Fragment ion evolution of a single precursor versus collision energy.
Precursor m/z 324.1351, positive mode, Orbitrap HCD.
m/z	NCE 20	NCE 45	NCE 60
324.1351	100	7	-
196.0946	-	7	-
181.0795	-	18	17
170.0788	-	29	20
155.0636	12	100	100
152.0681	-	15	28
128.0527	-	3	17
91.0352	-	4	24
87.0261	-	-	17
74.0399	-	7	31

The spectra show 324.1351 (C13H21F3N3OS+) as the strongest signal at low energy, with 155.0636 (C7H11N2S+) taking its place at high energy.
{"adduct": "[M+H]+", "fragments": "181.0795 C9H13N2S+, 170.0788 C6H11F3NO+, 155.0636 C7H11N2S+, 152.0681 C6H9F3N+, 91.0352 C4H5F2+", "formula": "C13H20F3N3OS", "smiles": "CCc1cnc(N2CCN(CC(C)(O)C(F)(F)F)CC2)s1"}
